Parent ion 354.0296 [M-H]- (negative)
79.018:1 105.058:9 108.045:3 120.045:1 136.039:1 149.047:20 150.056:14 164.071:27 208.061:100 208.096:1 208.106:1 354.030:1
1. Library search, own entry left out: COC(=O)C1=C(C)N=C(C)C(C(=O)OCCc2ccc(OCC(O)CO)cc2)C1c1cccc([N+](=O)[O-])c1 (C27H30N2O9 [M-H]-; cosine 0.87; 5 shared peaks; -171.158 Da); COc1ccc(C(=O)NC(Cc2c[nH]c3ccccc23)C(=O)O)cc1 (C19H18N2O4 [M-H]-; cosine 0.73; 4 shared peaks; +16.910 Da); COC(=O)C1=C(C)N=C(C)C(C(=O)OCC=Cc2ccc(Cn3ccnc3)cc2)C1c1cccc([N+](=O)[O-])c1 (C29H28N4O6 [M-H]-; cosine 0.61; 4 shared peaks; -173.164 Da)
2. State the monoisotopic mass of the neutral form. 355.0378
3. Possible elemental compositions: C9H16F3NO6S2 (-0.7 ppm), C16H15Cl2NO4 (-2.6 ppm), C9H20Cl2FN3O2S2 (+3.0 ppm), C11H2F5N9 (+4.3 ppm); 63 CHNOPSFCl formulas within 5 ppm
4. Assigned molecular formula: C16H15Cl2NO4
5. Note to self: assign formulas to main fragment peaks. 208.061 C10H10NO4-; 164.071 C9H10NO2-; 150.056 C8H8NO2-; 149.047 C8H7NO2-; 105.058 C7H7N-
6. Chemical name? 4-(2,3-Dichlorophenyl)-5-(methoxycarbonyl)-2,6-dimethyl-1,4-dihydropyridine-3-carboxylic acid
7. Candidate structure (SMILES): COC(=O)C1=C(C)NC(C)=C(C(=O)O)C1c1cccc(Cl)c1Cl
8. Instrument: Orbitrap ID-X
9. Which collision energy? NCE 15/20/60 merged
